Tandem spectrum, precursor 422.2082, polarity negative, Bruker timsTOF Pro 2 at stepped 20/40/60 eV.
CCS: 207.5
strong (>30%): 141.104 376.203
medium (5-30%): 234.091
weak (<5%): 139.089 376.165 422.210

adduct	[M+HCOO]-
neutral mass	377.2103
precursor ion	C24H28N3O4-
fragments	376.203 C23H26N3O2-, 141.104 C7H13N2O-, 139.089 C7H11N2O-
formula	C23H27N3O2
rdbe	12
groups	amide, aniline nitrogen, benzene ring, piperidine
smiles	CC(=O)NC1CCCN(C(=O)CN2CCc3c(-c4ccccc4)cccc32)C1
